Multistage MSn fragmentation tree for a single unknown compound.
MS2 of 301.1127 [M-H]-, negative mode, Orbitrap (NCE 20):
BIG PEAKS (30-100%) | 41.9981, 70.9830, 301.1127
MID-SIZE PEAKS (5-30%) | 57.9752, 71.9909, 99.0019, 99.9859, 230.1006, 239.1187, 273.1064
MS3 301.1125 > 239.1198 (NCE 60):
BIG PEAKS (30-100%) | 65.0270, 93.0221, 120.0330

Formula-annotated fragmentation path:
C15H17N4OS- -(H2N2S)-> C15H15N2O-
Composition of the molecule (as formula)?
C15H18N4OS
What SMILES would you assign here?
Cc1ccc(C)c(C2CCCN2C(=O)Nc2cnns2)c1
